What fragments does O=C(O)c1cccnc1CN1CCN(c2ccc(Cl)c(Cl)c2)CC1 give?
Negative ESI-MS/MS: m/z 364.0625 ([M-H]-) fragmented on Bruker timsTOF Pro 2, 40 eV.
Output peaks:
1) (92.0507, 2) [C6H6N-]
2) (117.0461, 4) [C7H5N2-]
3) (131.0621, 5) [C8H7N2-]
4) (133.0769, 22) [C8H9N2-]
5) (159.9726, 100) [C6H4Cl2N-]
6) (185.9876, 36) [C8H6Cl2N-]
7) (251.0158, 9)
Collision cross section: 199.4
